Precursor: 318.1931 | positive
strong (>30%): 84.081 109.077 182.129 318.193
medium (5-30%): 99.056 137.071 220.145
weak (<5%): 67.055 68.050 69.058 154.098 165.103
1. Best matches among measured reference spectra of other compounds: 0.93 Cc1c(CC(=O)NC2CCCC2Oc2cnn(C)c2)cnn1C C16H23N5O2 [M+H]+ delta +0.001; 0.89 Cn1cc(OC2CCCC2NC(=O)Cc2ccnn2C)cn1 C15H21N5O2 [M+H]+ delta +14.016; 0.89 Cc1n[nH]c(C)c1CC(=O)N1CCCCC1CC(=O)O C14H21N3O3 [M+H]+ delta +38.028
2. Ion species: [M+H]+
3. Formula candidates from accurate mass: C13H24FN5O3 (-1.6 ppm), C16H23N5O2 (+2.0 ppm), C11H23F4N5O (+6.1 ppm), C15H27NO6 (+6.3 ppm); 15 CHNOPSFCl formulas within 10 ppm
4. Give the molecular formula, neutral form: C16H23N5O2
5. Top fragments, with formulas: 182.129 C9H16N3O+, 109.077 C6H9N2+, 84.081 C5H10N+
6. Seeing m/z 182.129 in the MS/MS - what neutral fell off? C7H8N2O
7. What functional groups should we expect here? amide, pyrazole
8. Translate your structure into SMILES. Cc1n[nH]c(C)c1CC(=O)NC1CCCC1Oc1cnn(C)c1
9. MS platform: Bruker timsTOF Pro 2
10. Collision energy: 20/40/60 eV combined
11. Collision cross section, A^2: 171.4
